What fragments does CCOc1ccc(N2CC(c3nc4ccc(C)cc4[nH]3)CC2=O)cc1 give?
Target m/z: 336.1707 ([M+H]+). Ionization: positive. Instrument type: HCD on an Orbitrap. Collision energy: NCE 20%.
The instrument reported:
strong (>30%): 145.1335 150.0913 [C9H12NO+] 187.0866 [C11H11N2O+] 192.0210 336.1702 [C20H22N3O2+]
